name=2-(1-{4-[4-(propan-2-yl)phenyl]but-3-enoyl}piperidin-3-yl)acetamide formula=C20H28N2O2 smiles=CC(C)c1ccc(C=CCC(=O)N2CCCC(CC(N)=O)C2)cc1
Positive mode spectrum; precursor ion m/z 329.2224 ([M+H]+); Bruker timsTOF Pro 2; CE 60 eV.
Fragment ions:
SMALL:
79.054,81.033,96.081,98.096,145.065
MEDIUM:
80.049,81.070,82.065,83.049,84.080,91.054,108.081,109.065,127.054
LARGE:
115.054,117.070,126.092
Collision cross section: 187.8
